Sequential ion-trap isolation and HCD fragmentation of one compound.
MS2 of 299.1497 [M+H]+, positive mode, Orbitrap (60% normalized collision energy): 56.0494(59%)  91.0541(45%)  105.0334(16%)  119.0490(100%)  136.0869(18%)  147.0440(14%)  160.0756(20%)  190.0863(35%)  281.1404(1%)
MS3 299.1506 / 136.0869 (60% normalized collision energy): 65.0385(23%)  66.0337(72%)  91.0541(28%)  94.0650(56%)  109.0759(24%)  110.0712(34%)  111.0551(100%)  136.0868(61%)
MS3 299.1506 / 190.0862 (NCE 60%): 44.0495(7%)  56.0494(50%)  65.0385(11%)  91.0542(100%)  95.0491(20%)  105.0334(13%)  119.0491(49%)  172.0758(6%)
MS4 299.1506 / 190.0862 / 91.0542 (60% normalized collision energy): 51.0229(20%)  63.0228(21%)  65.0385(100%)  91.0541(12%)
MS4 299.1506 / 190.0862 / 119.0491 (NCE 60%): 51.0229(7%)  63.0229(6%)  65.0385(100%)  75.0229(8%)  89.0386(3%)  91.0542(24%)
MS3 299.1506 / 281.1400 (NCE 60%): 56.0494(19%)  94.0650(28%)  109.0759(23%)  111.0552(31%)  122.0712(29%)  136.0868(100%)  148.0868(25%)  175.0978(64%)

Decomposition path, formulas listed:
C16H19N4O2+, minus C9H9NO2 gives C7H10N3+
C16H19N4O2+, minus C5H7N3 gives C11H12NO2+, minus C4H5NO2 gives C7H7+
C16H19N4O2+, minus C5H7N3 gives C11H12NO2+, minus C3H5NO gives C8H7O+
C16H19N4O2+, minus H2O gives C16H17N4O+
- Formula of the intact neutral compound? C16H18N4O2
- Canonical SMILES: Cc1cnc(NCCN2Cc3ccccc3OCC2=O)nc1
